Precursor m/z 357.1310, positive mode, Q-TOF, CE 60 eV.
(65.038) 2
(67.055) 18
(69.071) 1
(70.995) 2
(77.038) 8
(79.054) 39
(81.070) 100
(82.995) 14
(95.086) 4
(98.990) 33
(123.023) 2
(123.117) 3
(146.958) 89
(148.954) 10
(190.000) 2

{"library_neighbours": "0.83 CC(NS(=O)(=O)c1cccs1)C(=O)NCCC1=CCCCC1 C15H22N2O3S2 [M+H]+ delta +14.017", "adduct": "[M+H]+", "formula": "C16H24N2O3S2", "smiles": "CC(NC(=O)CN(C)S(=O)(=O)c1cccs1)C1CC2CCC1C2"}
